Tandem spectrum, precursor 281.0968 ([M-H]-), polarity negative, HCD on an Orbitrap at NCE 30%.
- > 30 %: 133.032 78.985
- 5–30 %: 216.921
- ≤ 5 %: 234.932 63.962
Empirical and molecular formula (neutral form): C13H18N2O3S. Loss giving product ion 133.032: C8H8N2O. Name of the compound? 1-methanesulfonyl-N-[1-(pyridin-3-yl)ethyl]cyclobutane-1-carboxamide. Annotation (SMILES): CC(NC(=O)C1(S(C)(=O)=O)CCC1)c1cccnc1.
